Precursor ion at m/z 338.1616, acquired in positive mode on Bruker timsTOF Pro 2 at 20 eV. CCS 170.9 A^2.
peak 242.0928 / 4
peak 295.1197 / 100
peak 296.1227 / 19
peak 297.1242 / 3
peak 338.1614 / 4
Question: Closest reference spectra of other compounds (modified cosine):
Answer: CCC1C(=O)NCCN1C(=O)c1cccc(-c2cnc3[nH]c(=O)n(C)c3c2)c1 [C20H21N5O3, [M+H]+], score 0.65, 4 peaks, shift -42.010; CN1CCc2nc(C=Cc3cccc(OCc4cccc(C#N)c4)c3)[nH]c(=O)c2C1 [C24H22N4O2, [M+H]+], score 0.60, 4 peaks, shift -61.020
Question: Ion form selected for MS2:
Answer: [M+H]+
Question: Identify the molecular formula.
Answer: C18H19N5O2
Question: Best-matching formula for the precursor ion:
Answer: C18H20N5O2+
Question: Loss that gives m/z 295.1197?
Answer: C2H5N
Question: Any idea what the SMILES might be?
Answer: Cc1cc(NC(=O)C2CN(C)C(=O)c3ccccc32)nn1CCC#N
Question: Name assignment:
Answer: N-[1-(2-cyanoethyl)-5-methyl-1H-pyrazol-3-yl]-2-methyl-1-oxo-1,2,3,4-tetrahydroisoquinoline-4-carboxamide
